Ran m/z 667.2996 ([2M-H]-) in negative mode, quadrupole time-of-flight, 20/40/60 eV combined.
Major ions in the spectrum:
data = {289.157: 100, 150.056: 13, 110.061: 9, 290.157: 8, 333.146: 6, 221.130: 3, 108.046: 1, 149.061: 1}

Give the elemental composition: C17H22N2O5
Elemental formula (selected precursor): C34H43N4O10-
Which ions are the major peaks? 333.146 C17H21N2O5-; 289.157 C16H21N2O3-; 150.056 C8H8NO2-; 110.061 C6H8NO-
Candidate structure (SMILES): CC1(C)CN(C(=O)C2CC2)CCN1C(=O)c1ccoc1CC(=O)O
